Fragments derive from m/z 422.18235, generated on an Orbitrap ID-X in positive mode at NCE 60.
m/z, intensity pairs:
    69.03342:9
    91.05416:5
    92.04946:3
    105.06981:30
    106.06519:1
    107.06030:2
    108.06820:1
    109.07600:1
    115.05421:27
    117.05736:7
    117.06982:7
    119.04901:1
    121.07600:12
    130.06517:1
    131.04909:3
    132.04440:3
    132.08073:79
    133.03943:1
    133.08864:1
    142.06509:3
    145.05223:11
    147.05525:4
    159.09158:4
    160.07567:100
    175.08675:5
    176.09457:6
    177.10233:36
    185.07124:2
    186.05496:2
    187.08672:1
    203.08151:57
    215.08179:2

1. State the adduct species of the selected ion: [M+H]+
2. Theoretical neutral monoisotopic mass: 421.1750
3. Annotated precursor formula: C22H24N5O4+
4. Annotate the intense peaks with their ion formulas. 203.08151 C11H11N2O2+, 177.10233 C10H13N2O+, 160.07567 C10H10NO+, 145.05223 C9H7NO+, 132.08073 C9H10N+, 121.07600 C7H9N2+, 115.05421 C9H7+, 105.06981 C8H9+
5. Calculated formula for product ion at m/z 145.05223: C9H7NO+
6. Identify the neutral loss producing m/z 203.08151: C11H13N3O2
7. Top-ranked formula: C22H23N5O4
8. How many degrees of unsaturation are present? 14
9. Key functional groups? lactam, imide, urea, benzene ring
10. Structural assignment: CC1(c2ccc(CNC(=O)Nc3ccc(N4CCCC4=O)cc3)cc2)NC(=O)NC1=O
